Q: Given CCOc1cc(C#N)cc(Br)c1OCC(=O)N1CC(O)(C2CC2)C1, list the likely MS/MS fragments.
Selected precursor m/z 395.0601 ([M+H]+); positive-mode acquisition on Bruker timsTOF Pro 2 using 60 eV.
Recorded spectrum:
less abundant: 69.0339 [C4H5O+]
abundant: 225.9505 [C8H5BrNO2+] / 160.0408 [C9H6NO2+] / 147.0315 / 119.0374 [C7H5NO+] / 86.0612 [C4H8NO+] / 83.0497 [C5H7O+] / 72.0453 [C3H6NO+]
CCS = 190.5
